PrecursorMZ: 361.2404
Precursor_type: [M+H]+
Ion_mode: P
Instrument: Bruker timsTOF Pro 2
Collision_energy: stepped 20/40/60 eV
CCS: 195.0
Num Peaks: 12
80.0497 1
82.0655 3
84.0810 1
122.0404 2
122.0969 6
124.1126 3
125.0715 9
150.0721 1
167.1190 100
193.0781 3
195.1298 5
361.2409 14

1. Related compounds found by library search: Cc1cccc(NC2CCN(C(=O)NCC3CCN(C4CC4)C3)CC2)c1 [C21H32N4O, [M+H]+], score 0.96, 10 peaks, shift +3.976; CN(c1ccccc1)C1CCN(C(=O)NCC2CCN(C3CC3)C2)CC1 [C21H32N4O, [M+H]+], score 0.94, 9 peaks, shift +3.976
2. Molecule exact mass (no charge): 360.2325
3. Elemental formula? C20H29FN4O
4. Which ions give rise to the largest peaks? 167.1190 C9H15N2O+; 125.0715 C6H9N2O+; 122.0969 C8H12N+
5. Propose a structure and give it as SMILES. O=C(NCC1CCN(C2CC2)C1)N1CCC(Nc2ccc(F)cc2)CC1
